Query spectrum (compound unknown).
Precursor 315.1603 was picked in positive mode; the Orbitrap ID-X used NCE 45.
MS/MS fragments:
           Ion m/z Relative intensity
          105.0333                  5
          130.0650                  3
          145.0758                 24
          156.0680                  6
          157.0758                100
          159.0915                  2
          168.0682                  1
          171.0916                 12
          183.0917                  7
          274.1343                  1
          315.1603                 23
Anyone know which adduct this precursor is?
[M+H]+
Exact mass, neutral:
314.1531
Precursor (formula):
C20H19N4+
Which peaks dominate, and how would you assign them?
171.0916 C11H11N2+, 157.0758 C10H9N2+, 145.0758 C9H9N2+
Assignment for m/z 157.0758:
C10H9N2+
Proposed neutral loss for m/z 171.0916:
C9H8N2
Which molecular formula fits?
C20H18N4
Unsaturation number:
14
Please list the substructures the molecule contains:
aniline nitrogen, benzene ring, pyridine, imidazole
Best-matching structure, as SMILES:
Cc1nc2ccccc2n1C1CN(c2ccnc3ccccc23)C1
